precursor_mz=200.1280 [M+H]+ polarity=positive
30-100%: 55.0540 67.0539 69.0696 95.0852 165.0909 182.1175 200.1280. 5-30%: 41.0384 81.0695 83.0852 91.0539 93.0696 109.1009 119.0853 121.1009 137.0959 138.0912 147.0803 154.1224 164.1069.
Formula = C10H17NO3
Neutral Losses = H2O (water) to 182.1175
Smiles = CC(C)CC1CC(C(=O)O)CC(=O)N1
Instrument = Orbitrap ID-X
Collision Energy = stepped or merged NCE 20/30/60
